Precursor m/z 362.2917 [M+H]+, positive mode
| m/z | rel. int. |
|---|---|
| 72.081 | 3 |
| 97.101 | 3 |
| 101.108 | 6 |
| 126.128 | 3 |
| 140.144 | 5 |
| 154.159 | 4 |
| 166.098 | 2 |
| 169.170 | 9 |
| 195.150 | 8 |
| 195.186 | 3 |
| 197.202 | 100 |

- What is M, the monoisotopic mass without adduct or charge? 361.2842
- Top-ranked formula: C20H35N5O
- Label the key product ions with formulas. 197.202 C12H25N2+, 195.150 C11H19N2O+, 169.170 C10H21N2+, 140.144 C9H18N+, 101.108 C5H13N2+
- Translate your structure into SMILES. CC(C)Cn1cc(NC(=O)N2CCCN(CC3CCCCC3)CC2)cn1
- Which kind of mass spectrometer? Bruker timsTOF Pro 2
- CE: 40 eV
- Collision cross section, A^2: 196.7
